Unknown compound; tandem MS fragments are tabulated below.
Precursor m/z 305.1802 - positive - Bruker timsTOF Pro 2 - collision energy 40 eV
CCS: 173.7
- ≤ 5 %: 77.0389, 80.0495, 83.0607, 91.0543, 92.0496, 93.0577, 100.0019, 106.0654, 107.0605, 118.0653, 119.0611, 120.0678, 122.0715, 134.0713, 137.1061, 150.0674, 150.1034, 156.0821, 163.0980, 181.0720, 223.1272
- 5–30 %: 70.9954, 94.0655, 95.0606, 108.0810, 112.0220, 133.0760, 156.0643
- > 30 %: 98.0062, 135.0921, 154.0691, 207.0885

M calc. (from [M+H]+): 305.1802 - 1.0073 = 304.1729 Da
10 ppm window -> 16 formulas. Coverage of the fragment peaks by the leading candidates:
C13H25FN4OS -1.3 ppm, 82%
C16H24N4S +2.5 ppm, 87%
C13H22F2N4O2 +6.1 ppm, 80%
C16H24N4S accounts for the largest share of fragment intensity and is selected (+2.5 ppm, RDBE 7).
Going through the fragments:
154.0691 C8H12NS+, loss of C8H13N3
135.0921 C8H11N2+, loss of C8H14N2S
133.0760 C8H9N2+, loss of C8H16N2S
108.0810 C7H10N+, loss of C9H15N3S
98.0062 C4H4NS+, loss of C12H21N3
95.0606 C5H7N2+, loss of C11H18N2S
94.0655 C6H8N+, loss of C10H17N3S
Possible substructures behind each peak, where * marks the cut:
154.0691 *Cc1csc(C(C)(C)C)n1
135.0921 *CCCC(*)c1cnn(C)c1
133.0760 *CCCC(*)c1cnn(C)c1
98.0062 *Cc1csc(*)n1
Hence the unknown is Cn1cc(C2CCCN2Cc2csc(C(C)(C)C)n2)cn1, corresponding to C16H24N4S.
